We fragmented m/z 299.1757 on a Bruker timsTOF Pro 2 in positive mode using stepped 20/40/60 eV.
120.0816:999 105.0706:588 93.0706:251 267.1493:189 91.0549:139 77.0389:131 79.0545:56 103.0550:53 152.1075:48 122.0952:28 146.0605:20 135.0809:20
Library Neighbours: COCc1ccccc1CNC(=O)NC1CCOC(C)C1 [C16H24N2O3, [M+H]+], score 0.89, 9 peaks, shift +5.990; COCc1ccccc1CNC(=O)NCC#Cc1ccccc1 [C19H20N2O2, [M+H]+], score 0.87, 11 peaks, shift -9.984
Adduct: [M+H]+
Candidate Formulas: C18H22N2O2 (+1.0 ppm), C12H24F2N2O4 (-6.7 ppm), C16H21F3N2 (+9.2 ppm), C14H18N8 (+10.0 ppm); 25 CHNOPSFCl formulas within 10 ppm
Formula: C18H22N2O2
Fragments: 267.1493 C17H19N2O+, 120.0816 C8H10N+, 105.0706 C8H9+, 93.0706 C7H9+, 91.0549 C7H7+
Neutral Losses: CH4O (methanol) to 267.1493
Diagnostic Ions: 91.0549 = benzyl/tropylium, 77.0389 = phenyl
Smiles: COCc1ccccc1CNC(=O)NCc1cccc(C)c1
